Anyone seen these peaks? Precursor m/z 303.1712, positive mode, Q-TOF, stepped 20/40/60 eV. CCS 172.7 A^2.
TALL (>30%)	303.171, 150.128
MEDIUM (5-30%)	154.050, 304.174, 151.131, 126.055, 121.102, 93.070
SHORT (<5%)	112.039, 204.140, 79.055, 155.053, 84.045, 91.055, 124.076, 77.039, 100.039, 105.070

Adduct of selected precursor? [M+H]+
Write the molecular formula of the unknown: C17H22N2O3
Detected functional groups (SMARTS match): amide, imide, pyrrolidine
In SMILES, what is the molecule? O=C(CCN1C(=O)CCC1=O)N1CC2C3C=CC(CC3)C2C1
Which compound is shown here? 1-(3-{4-azatricyclo[5.2.2.0,2,6]undec-8-en-4-yl}-3-oxopropyl)pyrrolidine-2,5-dione
